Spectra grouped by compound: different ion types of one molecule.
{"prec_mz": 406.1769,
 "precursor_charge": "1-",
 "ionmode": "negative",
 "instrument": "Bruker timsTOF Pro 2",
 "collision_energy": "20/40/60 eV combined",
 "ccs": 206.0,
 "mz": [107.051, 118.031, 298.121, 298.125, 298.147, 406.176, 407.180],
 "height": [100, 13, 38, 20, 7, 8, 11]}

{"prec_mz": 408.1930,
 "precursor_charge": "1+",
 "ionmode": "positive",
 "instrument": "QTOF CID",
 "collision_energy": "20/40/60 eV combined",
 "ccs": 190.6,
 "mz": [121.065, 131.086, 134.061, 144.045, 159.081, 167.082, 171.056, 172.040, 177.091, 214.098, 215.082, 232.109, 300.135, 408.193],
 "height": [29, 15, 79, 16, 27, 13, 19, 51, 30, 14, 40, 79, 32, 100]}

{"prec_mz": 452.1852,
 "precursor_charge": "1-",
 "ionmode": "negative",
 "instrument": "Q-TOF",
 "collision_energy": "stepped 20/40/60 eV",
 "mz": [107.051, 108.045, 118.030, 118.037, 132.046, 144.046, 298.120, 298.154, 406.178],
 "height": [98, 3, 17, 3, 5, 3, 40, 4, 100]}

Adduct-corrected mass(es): 407.1842 from 406.1769 as [M-H]-; 407.1857 from 408.1930 as [M+H]+; 407.1870 from 452.1852 as [M+HCOO]-.
{"formula": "C23H25N3O4", "fragments": "from the [M+H]+ precursor, 300.135 C16H18N3O3+, 232.109 C12H14N3O2+, 215.082 C12H11N2O2+, 172.040 C10H6NO2+, 134.061 C8H8NO+", "smiles": "Cc1ccccc1OCCCC(=O)N1CCNC(=O)C1Cc1nc2ccccc2o1", "name": "3-[(1,3-benzoxazol-2-yl)methyl]-4-[4-(2-methylphenoxy)butanoyl]piperazin-2-one"}
